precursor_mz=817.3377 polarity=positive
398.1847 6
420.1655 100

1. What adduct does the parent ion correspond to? [2M+Na]+
2. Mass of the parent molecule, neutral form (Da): 397.1750
3. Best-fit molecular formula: C20H23N5O4
4. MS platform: Bruker timsTOF Pro 2
5. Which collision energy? 40 eV
6. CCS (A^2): 278.8
